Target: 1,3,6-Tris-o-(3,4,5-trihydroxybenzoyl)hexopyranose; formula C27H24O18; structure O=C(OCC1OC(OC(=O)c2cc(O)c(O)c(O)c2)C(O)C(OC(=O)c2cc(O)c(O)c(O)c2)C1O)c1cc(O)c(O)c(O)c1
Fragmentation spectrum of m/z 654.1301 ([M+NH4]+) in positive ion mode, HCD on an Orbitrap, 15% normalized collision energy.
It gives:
Peak m/z	97.0284	127.0389	153.0183	171.0290	261.0394	279.0504	297.0609	467.0818
I	33	112	479	1000	26	71	618	157
